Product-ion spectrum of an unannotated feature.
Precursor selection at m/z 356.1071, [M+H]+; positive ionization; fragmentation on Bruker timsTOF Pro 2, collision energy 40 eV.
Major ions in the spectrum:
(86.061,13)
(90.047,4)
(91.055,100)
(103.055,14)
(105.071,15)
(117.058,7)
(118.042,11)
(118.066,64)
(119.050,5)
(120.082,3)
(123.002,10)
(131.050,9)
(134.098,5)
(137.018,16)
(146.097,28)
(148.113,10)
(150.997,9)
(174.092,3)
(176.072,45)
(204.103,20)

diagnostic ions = 91.055 = benzyl/tropylium
formula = C18H17N3O3S
rdbe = 12
smiles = CCN1C(=O)COC(c2nc(-c3cccs3)no2)C1c1ccccc1
